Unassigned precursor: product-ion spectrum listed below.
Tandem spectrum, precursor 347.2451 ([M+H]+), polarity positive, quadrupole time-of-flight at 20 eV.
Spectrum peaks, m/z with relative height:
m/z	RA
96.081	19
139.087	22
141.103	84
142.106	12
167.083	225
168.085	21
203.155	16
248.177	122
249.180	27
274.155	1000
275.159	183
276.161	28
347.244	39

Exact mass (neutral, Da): 346.2369
Which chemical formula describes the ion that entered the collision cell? C19H31N4O2+
Assigned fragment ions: 274.155 C15H20N3O2+; 248.177 C14H22N3O+; 167.083 C8H11N2O2+
Assignment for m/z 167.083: C8H11N2O2+
Neutral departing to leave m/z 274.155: C4H11N
MolecularFormula: C19H30N4O2
DBE: 7
Q: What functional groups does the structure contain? amide; imide; tertiary amine; aniline nitrogen; urea; benzene ring; piperidine
What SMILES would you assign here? Cc1ccc(NC2CCN(CC(=O)NC(=O)NC(C)(C)C)CC2)cc1
